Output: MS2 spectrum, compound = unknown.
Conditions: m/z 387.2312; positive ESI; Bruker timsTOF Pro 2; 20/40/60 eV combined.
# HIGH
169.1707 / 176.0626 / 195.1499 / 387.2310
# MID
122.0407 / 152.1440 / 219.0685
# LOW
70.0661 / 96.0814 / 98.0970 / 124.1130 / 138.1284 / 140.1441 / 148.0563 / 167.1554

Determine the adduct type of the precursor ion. [M+H]+. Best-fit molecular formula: C20H27FN6O. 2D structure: CN1CCC(C2CCN(C(=O)NCc3nc(-c4ccc(F)cc4)n[nH]3)C2)CC1. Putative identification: N-{[3-(4-fluorophenyl)-1H-1,2,4-triazol-5-yl]methyl}-3-(1-methylpiperidin-4-yl)pyrrolidine-1-carboxamide.
